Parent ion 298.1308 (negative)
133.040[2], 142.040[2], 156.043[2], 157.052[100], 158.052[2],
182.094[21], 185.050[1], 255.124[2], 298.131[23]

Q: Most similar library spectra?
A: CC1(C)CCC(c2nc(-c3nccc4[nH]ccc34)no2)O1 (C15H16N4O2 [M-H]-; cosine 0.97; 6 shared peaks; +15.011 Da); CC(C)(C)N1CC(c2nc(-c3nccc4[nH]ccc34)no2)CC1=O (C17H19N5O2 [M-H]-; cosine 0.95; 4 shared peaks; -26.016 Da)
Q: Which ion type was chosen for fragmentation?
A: [M-H]-
Q: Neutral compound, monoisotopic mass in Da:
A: 299.1382
Q: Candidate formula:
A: C15H17N5O2
Q: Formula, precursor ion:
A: C15H16N5O2-
Q: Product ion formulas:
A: 182.094 C8H12N3O2-; 157.052 C8H5N4-
Q: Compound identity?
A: (2R,6R)-2,4-dimethyl-6-(3-{1H-pyrrolo[3,2-c]pyridin-4-yl}-1,2,4-oxadiazol-5-yl)morpholine
Q: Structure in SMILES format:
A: CC1CN(C)CC(c2nc(-c3nccc4[nH]ccc34)no2)O1
Q: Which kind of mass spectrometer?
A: Bruker timsTOF Pro 2
Q: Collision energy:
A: 20 eV
Q: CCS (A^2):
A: 180.0
